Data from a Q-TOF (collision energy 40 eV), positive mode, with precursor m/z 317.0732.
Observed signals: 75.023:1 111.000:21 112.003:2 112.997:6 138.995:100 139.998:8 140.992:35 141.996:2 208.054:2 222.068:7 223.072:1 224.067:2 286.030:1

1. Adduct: [M+H]+
2. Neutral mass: 316.0648
3. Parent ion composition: C13H18ClN2O3S+
4. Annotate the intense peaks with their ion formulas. 222.068 C12H13ClNO+; 138.995 C7H4ClO+; 111.000 C6H4Cl+
5. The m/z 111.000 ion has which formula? C6H4Cl+
6. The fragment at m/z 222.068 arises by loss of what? CH5NO2S
7. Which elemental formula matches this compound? C13H17ClN2O3S
8. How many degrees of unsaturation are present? 6
9. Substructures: amide; sulfonamide; benzene ring; pyrrolidine; aryl chloride
10. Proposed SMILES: CNS(=O)(=O)CC1CCCN1C(=O)c1cccc(Cl)c1
11. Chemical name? 1-[1-(3-chlorobenzoyl)pyrrolidin-2-yl]-N-methylmethanesulfonamide
